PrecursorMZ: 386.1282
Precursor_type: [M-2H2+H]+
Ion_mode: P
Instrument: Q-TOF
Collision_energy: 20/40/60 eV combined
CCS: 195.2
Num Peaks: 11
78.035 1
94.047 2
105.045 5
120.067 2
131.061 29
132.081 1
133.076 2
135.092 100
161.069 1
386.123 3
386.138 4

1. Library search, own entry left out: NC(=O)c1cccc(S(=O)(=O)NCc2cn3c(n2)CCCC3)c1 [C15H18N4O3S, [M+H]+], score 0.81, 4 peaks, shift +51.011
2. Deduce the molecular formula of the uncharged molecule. C18H23N5O3S
3. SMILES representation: CN(Cc1cn2c(n1)CCCC2)S(=O)(=O)c1ccc2c(c1)n(C)c(=O)n2C
